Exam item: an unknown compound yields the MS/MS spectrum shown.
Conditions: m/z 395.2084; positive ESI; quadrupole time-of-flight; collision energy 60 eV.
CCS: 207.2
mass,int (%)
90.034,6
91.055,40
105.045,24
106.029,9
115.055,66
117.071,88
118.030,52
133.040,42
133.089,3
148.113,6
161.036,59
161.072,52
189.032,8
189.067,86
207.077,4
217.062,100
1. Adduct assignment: [M+H]+
2. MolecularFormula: C22H26N4O3
3. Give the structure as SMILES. CCn1c(=O)[nH]c2cc(C(=O)NCC(Cc3ccccc3)N(C)C)ccc2c1=O
